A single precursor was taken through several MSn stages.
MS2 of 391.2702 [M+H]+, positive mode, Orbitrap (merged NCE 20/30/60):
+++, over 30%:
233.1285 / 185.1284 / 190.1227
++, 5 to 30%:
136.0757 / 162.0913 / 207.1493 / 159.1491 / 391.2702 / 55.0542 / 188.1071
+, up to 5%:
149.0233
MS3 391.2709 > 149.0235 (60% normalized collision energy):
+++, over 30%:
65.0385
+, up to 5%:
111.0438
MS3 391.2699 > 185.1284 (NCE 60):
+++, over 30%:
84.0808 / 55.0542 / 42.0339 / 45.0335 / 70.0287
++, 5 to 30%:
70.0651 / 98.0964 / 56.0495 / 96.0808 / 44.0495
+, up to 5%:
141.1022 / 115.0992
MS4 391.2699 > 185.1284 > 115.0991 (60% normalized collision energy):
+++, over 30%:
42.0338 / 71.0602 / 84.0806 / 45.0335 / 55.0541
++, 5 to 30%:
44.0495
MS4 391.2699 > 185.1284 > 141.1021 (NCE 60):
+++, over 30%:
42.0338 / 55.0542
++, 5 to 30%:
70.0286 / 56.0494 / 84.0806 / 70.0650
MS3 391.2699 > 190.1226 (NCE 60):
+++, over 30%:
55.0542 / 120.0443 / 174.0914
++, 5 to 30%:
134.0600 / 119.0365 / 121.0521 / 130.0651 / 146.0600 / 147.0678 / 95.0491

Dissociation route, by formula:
C21H35N4O3+ -(C12H18N2O)-> C9H17N2O2+ -(C3H4NO)-> C6H13NO+
C21H35N4O3+ -(C12H18N2O)-> C9H17N2O2+ -(C2H4O)-> C7H13N2O+
C21H35N4O3+ -(C9H19N3O2)-> C12H16NO+
1. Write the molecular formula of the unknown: C21H34N4O3
2. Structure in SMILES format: COc1ccccc1N1CCC(NC(=O)NCCN2CCOC(C)(C)C2)CC1
